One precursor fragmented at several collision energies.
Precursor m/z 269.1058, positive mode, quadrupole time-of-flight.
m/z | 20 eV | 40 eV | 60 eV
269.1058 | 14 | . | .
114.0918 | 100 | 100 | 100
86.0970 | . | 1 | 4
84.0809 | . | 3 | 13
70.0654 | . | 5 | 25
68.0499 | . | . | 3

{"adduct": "[M+H]+", "fragments": "114.0918 C6H12NO+, 84.0809 C5H10N+, 70.0654 C4H8N+", "formula": "C13H17ClN2O2", "smiles": "CC(C(=O)Nc1cccc(Cl)c1)N1CCOCC1"}
